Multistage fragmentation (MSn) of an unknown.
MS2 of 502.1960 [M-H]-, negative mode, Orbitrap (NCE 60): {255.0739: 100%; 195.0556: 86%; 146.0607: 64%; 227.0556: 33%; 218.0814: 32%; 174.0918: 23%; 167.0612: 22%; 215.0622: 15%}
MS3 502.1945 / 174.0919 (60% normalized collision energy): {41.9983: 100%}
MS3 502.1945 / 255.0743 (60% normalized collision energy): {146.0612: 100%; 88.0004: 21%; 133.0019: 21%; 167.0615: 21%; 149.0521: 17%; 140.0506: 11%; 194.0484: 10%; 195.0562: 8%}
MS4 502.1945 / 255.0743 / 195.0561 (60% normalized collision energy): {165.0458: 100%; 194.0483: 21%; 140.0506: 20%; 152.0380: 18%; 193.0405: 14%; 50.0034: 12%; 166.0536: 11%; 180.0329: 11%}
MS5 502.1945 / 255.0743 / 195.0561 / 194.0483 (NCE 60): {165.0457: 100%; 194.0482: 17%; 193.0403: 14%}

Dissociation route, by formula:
C26H27F3N3O4-, minus C15H15F3N2O3 gives C11H12NO-
1. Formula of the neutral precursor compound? C26H28F3N3O4
2. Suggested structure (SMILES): CCCC(Oc1cc(C)c(-n2cc(C(F)(F)F)cn2)c(C)c1)c1ccc(C(=O)NCCC(=O)O)cc1
3. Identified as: glucagon receptor antagonists-4
